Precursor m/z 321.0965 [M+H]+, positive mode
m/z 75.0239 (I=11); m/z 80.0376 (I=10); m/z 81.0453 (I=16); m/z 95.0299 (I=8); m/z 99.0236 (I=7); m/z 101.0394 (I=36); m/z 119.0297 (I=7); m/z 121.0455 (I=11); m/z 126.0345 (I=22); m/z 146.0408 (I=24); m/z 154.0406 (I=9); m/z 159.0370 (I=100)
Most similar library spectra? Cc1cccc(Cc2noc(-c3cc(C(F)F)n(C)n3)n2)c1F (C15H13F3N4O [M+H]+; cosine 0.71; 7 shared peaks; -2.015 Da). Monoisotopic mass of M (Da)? 320.0885. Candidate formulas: C15H11F3N4O (+2.3 ppm), C13H8N10O (+3.0 ppm), C7H15F3N6O3S (+4.3 ppm), C9H13F5N4O3 (-4.9 ppm), C9H21O10P (+6.2 ppm); 75 CHNOPSFCl formulas within 10 ppm. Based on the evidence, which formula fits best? C15H11F3N4O. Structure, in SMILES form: Cn1nc(-c2nc(C3Cc4ccc(F)cc43)no2)cc1C(F)F. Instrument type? Bruker timsTOF Pro 2. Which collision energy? 60 eV. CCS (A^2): 171.2.
